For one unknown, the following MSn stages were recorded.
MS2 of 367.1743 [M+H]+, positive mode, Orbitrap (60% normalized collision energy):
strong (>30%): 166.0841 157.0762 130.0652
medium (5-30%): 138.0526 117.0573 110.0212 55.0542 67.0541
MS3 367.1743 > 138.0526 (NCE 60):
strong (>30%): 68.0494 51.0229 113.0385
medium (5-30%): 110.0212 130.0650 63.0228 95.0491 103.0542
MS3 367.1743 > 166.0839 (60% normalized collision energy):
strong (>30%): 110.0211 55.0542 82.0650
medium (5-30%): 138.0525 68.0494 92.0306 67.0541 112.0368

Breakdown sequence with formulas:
C18H22F3N4O+ -(C13H15N3O)-> C5H7F3N+
C18H22F3N4O+ -(C11H11N3O)-> C7H11F3N+
{"formula": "C18H21F3N4O", "smiles": "O=C(NCc1ccccc1-n1cccn1)C1CCCN(CC(F)(F)F)C1"}
